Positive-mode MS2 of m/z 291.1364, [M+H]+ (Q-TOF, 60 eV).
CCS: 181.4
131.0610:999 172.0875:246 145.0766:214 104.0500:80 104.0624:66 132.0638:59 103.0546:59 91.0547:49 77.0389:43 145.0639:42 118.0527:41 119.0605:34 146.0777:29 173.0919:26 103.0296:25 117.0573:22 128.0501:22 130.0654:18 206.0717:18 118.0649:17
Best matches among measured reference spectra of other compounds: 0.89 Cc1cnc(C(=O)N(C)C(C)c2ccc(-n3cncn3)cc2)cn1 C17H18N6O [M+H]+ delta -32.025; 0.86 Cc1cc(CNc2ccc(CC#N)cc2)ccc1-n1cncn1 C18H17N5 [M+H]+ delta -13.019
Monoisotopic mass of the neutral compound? 290.1280
Deduce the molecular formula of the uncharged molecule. C16H14N6
Can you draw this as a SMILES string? CC(Nc1ncccc1C#N)c1ccc(-n2cncn2)cc1
